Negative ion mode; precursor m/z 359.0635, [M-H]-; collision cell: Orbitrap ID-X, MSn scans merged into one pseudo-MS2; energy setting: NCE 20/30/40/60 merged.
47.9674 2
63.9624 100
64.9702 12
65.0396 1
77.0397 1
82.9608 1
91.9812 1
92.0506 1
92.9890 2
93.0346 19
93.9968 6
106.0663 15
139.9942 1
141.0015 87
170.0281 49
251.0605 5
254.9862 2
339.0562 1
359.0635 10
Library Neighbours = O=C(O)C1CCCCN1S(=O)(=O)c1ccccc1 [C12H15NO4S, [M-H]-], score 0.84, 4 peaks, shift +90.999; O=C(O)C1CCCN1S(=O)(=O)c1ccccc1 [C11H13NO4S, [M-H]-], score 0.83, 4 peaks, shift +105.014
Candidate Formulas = C13H14F2N4O4S (+1.1 ppm), C8H17F5N4O2S2 (-1.5 ppm), C15H20O6S2 (+1.8 ppm), C18H17ClN2O2S (+2.4 ppm), C16H13FN4O3S (+4.3 ppm); 72 CHNOPSFCl formulas within 5 ppm
Formula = C13H14F2N4O4S
Fragments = 170.0281 C7H8NO2S-; 141.0015 C6H5O2S-; 63.9624 O2S-
Smiles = CN(Cc1ncnn1CC(F)F)S(=O)(=O)c1ccc(C(=O)O)cc1
